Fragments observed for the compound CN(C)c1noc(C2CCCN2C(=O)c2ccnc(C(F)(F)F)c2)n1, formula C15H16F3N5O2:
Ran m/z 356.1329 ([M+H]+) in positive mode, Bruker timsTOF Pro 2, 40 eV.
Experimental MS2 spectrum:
Intense (>30%): 174.016 [C7H3F3NO+]. Moderate (5-30%): 146.022 [C6H3F3N+] / 166.098 [C8H12N3O+] / 71.061 / 243.075 [C11H10F3N2O+]. Faint (<5%): 96.045 [C5H6NO+] / 271.069.
Collision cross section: 181.8
